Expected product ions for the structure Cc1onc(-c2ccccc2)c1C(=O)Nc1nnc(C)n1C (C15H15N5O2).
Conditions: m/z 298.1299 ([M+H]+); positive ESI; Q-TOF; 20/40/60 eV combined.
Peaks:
high [>30%]	144.0452 [C9H6NO+] / 298.1302 [C15H16N5O2+]
mid [5-30%]	77.0389 [C6H5+] / 113.0830 [C4H9N4+] / 116.0503 [C8H6N+] / 139.0621 [C5H7N4O+] / 186.0556 [C11H8NO2+] / 280.1195 [C15H14N5O+]
low [<5%]	89.0390
